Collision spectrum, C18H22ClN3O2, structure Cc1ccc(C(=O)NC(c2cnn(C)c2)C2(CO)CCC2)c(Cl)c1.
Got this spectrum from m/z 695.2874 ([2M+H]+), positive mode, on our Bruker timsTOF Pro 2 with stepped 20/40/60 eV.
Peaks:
348.1472, 1000 | 179.1184, 422 | 161.1078, 295 | 149.1079, 88 | 153.0105, 86 | 266.0953, 69 | 95.0608, 68
CCS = 264.1
